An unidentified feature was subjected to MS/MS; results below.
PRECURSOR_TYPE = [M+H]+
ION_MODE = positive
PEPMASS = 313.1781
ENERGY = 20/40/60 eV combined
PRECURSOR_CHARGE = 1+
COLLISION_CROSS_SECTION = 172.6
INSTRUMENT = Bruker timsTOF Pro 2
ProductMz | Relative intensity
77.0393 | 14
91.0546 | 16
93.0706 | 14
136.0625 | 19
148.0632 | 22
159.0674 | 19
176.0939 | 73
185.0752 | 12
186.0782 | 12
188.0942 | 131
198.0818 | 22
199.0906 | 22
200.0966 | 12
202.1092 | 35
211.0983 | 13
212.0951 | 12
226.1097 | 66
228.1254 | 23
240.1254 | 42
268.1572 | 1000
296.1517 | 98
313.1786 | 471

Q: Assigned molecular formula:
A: C16H20N6O
Q: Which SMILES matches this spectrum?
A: C(N)(=O)C1C2CCCC2CN1c1ncnc2c1ncn2C1CC1
